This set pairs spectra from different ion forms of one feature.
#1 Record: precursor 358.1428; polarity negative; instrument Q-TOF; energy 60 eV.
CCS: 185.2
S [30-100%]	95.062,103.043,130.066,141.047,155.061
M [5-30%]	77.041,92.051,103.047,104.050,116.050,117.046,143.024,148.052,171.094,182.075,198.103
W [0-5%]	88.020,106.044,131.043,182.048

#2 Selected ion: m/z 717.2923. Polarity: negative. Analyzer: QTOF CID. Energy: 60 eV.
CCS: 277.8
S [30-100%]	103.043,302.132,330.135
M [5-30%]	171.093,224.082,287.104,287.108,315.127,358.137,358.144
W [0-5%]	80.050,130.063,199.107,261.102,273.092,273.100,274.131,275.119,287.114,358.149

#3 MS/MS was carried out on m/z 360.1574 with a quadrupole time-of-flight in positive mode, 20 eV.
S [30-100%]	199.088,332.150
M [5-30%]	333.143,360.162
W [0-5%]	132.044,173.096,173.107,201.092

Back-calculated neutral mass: 359.1501 from 358.1428 as [M-H]-, 359.1498 from 717.2923 as [2M-H]-, 359.1501 from 360.1574 as [M+H]+.
1. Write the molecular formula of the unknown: C19H17N7O
2. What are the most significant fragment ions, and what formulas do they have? from the [M+H]+ precursor, 199.088 C12H11N2O+; 173.107 C11H13N2+
3. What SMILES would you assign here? Cc1nn(-c2ccccc2)c(C)c1C(=O)Nc1cccc(-c2nnn[nH]2)c1
4. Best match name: 3,5-dimethyl-1-phenyl-N-[3-(1H-1,2,3,4-tetrazol-5-yl)phenyl]-1H-pyrazole-4-carboxamide
